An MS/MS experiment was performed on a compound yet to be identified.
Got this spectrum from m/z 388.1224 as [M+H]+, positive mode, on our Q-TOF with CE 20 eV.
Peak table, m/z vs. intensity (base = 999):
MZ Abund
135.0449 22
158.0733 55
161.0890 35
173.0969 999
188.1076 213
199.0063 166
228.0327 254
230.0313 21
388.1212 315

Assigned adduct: [M+H]+. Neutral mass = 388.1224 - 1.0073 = 387.1151 Da.
Accurate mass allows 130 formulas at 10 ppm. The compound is C20H21NO5S (+2.8 ppm, 11 rings plus double bonds).
How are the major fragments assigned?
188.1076 C12H14NO+, loss of C8H8O4S
173.0969 C12H13O+, loss of C8H9NO4S
158.0733 C11H10O+, loss of C9H12NO4S
Likely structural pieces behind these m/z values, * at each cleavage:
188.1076 *N1Cc2ccc(OC)cc2C2(CC2)C1
173.0969 *Cc1ccc(OC)cc1C1(C*)CC1
What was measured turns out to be COc1ccc2c(c1)C1(CC1)CN(S(=O)(=O)c1cccc3c1OCCO3)C2, i.e. C20H21NO5S.
